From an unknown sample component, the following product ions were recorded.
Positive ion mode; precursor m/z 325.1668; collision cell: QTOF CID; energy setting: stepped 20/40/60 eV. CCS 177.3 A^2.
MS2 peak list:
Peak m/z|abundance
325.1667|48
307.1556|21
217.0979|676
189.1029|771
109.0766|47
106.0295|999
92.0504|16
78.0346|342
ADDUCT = [M+H]+
PRECURSOR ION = C18H21N4O2+
FORMULA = C18H20N4O2
NAME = N-(3-methylpyridin-2-yl)-1-(pyridine-3-carbonyl)piperidine-2-carboxamide
SMILES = Cc1cccnc1NC(=O)C1CCCCN1C(=O)c1cccnc1
